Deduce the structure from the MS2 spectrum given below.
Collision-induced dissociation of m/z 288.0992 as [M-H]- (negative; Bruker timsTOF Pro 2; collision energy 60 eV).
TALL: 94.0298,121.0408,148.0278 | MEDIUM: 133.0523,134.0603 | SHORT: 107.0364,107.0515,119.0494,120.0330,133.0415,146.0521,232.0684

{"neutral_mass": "289.1063", "precursor_ion": "C14H14N3O4-", "fragments": "148.0278 C7H4N2O2-, 134.0603 C8H8NO-, 133.0415 C7H5N2O-, 121.0408 C6H5N2O-, 120.0330 C6H4N2O-, 94.0298 C5H4NO-", "formula": "C14H15N3O4", "rdbe": "9", "groups": "amide; lactam; benzene ring", "smiles": "CC1Oc2ccc(NC(=O)C3CCC(=O)N3)cc2NC1=O"}
